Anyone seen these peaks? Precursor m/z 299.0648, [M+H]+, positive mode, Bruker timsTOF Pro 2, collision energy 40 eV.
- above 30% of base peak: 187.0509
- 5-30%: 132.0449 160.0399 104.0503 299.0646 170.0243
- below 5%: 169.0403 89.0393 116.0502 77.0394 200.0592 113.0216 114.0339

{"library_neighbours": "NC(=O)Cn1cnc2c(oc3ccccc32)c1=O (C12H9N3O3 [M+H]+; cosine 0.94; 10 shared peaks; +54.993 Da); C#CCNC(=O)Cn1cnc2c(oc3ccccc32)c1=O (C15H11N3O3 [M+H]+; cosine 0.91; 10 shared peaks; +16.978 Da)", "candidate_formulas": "C13H9F3N2O3 (+3.3 ppm), C10H13ClF6O (+5.4 ppm), C9H15ClF4O4 (-6.6 ppm), C10H16ClFN2O3S (+7.1 ppm), C8H15F5N2S2 (-7.2 ppm); 60 CHNOPSFCl formulas within 10 ppm", "formula": "C13H9F3N2O3", "smiles": "OC(Cn1cnc2c(oc3ccccc32)c1=O)C(F)(F)F"}
